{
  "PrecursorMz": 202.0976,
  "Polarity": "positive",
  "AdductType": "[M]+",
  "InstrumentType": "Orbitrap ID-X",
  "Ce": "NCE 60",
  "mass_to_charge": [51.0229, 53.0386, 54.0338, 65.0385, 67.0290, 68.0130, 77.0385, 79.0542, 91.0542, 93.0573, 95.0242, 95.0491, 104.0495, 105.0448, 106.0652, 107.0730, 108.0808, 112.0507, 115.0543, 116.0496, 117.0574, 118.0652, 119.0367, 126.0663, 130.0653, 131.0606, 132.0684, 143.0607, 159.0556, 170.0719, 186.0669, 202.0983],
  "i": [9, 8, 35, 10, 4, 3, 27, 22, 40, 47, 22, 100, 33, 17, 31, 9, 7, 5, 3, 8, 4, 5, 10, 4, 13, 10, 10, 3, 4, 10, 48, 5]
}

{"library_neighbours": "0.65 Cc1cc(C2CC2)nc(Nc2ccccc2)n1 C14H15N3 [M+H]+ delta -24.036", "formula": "C11H12N3O+", "fragments": "186.0669 C10H8N3O+, 170.0719 C10H8N3+, 95.0242 C4H3N2O+, 79.0542 C6H7+, 77.0385 C6H5+", "diagnostic_ions": "77.0385 = phenyl", "smiles": "COc1cc(N)cn[n+]1-c1ccccc1", "name": "amezinium"}
